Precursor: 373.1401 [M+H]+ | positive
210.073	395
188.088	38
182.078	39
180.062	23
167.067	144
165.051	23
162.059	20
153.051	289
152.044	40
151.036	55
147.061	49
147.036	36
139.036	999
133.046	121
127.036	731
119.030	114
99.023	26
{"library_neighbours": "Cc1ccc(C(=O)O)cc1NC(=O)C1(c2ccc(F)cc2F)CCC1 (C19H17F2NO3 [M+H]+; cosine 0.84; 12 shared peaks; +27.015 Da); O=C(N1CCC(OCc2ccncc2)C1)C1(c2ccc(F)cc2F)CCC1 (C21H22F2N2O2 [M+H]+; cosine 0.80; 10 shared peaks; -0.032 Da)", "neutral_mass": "372.1319", "formula": "C17H22F2N2O3S", "fragments": "210.073 C11H10F2NO+, 182.078 C10H10F2N+, 167.067 C10H9F2+, 153.051 C9H7F2+, 152.044 C9H6F2+, 151.036 C9H5F2+, 139.036 C8H5F2+, 127.036 C7H5F2+", "smiles": "O=C(NCCN1CCS(=O)(=O)CC1)C1(c2ccc(F)cc2F)CCC1", "instrument": "Bruker timsTOF Pro 2", "collision_energy": "60 eV", "ccs": "186.0"}
